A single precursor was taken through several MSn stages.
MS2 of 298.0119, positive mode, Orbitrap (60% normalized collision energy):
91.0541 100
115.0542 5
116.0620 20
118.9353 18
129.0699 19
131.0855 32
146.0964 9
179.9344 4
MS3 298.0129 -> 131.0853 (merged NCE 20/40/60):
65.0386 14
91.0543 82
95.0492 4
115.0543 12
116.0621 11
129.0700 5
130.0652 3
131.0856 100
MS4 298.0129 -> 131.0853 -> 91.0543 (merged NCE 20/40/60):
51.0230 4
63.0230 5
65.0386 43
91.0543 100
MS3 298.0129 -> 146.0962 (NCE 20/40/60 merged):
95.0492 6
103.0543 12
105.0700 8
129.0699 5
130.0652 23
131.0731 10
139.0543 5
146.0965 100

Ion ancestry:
C13H13ClNOS2+ -(C3H2ClNOS2)-> C10H11+ -(C3H4)-> C7H7+
C13H13ClNOS2+ -(C3HClOS2)-> C10H12N+
1. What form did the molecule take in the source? [M+H]+
2. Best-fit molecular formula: C13H12ClNOS2
3. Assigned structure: CC1c2ccccc2CCN1c1ssc(=O)c1Cl
